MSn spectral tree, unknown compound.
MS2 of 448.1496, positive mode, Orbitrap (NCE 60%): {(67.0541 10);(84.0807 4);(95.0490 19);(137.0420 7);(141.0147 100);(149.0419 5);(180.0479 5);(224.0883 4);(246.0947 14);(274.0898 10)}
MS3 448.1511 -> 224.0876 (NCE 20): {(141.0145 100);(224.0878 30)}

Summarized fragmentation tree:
C22H24F2N3O3S+ -(C10H12N2O2S)-> C12H12F2NO+
Adduct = [M+H]+
Formula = C22H23F2N3O3S
Smiles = NC(=O)c1c(NC(=O)C2CCCN(C(=O)c3cc(F)cc(F)c3)C2)sc2c1CCCC2
